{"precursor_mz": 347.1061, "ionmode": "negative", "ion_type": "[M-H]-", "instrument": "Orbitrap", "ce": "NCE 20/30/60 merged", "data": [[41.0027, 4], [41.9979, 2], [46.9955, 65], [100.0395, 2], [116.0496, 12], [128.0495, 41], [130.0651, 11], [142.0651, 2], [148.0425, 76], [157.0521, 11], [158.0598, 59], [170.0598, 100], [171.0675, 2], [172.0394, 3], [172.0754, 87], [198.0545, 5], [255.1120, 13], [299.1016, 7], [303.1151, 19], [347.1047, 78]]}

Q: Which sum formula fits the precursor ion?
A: C17H19N2O4S-
Q: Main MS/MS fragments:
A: 172.0754 C11H10NO-; 170.0598 C11H8NO-; 158.0598 C10H8NO-; 148.0425 C5H10NO2S-; 46.9955 CH3S-
Q: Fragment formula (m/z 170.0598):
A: C11H8NO-
Q: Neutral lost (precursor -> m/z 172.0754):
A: C6H9NO3S
Q: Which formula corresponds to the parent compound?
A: C17H20N2O4S
Q: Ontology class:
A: Organic acids and derivatives > Carboxylic acids and derivatives > Amino acids, peptides, and analogues
Q: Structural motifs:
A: carboxylic acid, amide, ketone, thioether, benzene ring, indole
Q: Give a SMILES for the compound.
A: C(CC(NC(=O)Cn1cc(C(C)=O)c2ccccc21)C(=O)O)SC
Q: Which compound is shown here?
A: EiM08-11071
